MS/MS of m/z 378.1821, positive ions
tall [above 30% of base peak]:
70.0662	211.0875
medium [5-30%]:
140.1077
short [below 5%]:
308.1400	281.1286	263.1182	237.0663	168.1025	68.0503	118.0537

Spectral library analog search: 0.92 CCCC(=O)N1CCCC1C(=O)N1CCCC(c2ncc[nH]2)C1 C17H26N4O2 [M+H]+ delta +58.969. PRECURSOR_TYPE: [M+H]+. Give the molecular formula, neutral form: C22H23N3O3. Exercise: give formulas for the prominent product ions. 211.0875 C13H11N2O+; 140.1077 C8H14NO+; 70.0662 C4H8N+. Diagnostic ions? 70.0662 = pyrrolinium (proline/pyrrolidine immonium). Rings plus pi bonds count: 13. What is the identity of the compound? N-[4-(1,3-benzoxazol-2-yl)phenyl]-1-butanoylpyrrolidine-2-carboxamide. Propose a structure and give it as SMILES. CCCC(=O)N1CCCC1C(=O)Nc1ccc(-c2nc3ccccc3o2)cc1. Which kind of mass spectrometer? Bruker timsTOF Pro 2. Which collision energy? 40 eV. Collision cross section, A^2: 200.5.
